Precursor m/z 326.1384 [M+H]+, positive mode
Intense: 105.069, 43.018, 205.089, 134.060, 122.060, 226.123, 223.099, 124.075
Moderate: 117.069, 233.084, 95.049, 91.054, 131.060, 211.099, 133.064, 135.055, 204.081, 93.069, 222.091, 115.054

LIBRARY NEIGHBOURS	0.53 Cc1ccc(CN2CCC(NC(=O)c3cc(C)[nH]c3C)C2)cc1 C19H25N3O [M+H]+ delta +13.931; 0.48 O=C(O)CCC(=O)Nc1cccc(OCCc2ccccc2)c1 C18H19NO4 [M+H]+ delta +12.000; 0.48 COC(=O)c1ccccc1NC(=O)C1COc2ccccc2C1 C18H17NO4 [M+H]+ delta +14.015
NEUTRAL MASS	325.1314
FORMULA	C19H19NO4
SMILES	COc1ccc(N2C(=O)C(OC(C)=O)C2c2ccc(C)cc2)cc1
INSTRUMENT	Orbitrap ID-X
COLLISION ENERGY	NCE 60
